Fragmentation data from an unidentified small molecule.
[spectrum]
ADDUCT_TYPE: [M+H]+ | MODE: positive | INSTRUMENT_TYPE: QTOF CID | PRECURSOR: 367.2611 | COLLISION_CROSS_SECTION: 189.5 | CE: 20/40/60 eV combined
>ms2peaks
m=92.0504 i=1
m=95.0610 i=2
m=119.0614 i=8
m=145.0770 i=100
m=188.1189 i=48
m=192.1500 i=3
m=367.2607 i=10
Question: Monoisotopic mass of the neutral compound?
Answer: 366.2532
Question: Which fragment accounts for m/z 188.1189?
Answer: C11H14N3+
Question: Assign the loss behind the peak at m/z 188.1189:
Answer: C10H17N3
Question: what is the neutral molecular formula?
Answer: C21H30N6
Question: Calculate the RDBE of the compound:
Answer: 10
Question: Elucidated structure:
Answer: Cc1ccc2nc(CN(C)CC3CCCN(C)C3c3cnn(C)c3)cn2c1
